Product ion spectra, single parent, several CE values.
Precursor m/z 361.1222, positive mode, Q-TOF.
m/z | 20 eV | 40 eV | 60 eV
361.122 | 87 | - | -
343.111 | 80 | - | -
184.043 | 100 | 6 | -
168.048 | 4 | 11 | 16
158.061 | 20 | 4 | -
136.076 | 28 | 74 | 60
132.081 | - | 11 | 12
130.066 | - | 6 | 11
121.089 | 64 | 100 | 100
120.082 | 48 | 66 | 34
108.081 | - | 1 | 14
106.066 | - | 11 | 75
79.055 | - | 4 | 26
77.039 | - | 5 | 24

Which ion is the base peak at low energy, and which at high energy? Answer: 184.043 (C8H10NO2S+) and 121.089 (C8H11N+), respectively.
Which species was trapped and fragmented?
[M+H]+
For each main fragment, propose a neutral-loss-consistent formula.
343.111 C18H19N2O3S+; 184.043 C8H10NO2S+; 168.048 C8H10NOS+; 158.061 C10H8NO+; 136.076 C8H10NO+; 132.081 C9H10N+; 130.066 C9H8N+; 121.089 C8H11N+
Which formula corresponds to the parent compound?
C18H20N2O4S
Report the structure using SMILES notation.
CN(C)c1ccc(S(=O)(=O)Nc2ccc(C3CC3C(=O)O)cc2)cc1
